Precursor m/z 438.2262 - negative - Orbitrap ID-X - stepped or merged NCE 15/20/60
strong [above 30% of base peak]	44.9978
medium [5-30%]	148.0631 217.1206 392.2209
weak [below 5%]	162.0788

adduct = [M+HCOO]-
neutral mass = 393.2277
formula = C21H27N7O
smiles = Cc1cc(C)cc(C(C)NC(=O)N2CCN(c3ncnc4c3cnn4C)CC2)c1
name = N-[1-(3,5-dimethylphenyl)ethyl]-4-{1-methyl-1H-pyrazolo[3,4-d]pyrimidin-4-yl}piperazine-1-carboxamide
